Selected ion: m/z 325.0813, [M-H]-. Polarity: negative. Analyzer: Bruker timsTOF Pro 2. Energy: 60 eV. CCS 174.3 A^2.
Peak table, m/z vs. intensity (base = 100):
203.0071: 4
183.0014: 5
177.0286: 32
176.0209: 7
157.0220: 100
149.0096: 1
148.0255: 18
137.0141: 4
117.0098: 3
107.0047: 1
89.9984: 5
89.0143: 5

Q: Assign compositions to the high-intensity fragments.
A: 177.0286 C6H4F3N2O-; 157.0220 C6H3F2N2O-; 148.0255 C5H3F3N2-
Q: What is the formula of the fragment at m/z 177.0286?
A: C6H4F3N2O-
Q: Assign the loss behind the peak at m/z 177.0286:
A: C9H8O2
Q: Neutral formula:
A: C15H13F3N2O3
Q: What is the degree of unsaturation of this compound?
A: 9
Q: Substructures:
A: amide, methoxy, benzene ring, pyridine, trifluoromethyl
Q: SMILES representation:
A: COC(C(=O)Nc1cc(C(F)(F)F)c[nH]c1=O)c1ccccc1
Q: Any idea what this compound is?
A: 2-methoxy-N-[2-oxo-5-(trifluoromethyl)-1,2-dihydropyridin-3-yl]-2-phenylacetamide
